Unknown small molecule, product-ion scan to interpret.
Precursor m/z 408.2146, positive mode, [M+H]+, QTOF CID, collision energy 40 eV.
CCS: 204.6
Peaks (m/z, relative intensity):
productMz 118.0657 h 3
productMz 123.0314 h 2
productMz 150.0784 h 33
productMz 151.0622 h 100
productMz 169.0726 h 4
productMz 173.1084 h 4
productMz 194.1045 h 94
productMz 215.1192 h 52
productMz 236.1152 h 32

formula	C21H25N7O2
smiles	Cc1nn(-c2ccccc2)c(C)c1C1COCCN1C(=O)c1nc2n(n1)CCCN2
